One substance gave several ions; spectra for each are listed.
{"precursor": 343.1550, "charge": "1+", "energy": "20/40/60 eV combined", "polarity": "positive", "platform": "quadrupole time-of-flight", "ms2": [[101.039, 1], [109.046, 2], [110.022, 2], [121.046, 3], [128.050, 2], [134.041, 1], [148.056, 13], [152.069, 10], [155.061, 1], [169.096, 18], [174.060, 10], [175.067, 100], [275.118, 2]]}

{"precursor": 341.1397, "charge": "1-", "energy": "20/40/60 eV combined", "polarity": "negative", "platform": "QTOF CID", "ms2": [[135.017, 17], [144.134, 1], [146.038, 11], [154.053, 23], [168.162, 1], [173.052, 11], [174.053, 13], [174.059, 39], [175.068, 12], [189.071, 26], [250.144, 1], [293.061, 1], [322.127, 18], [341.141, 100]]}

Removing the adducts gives 342.1477 from 343.1550 as [M+H]+; 342.1470 from 341.1397 as [M-H]-.
1. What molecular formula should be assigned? C16H18F4N4
2. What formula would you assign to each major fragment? from the [M-H]- precursor, 175.068 C10H8FN2-, 174.059 C10H7FN2-, 173.052 C10H6FN2-, 154.053 C10H6N2-
3. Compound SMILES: Fc1ccc(C(NC2CCN(CC(F)(F)F)C2)c2ncc[nH]2)cc1
4. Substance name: N-[(4-fluorophenyl)(1H-imidazol-2-yl)methyl]-1-(2,2,2-trifluoroethyl)pyrrolidin-3-amine
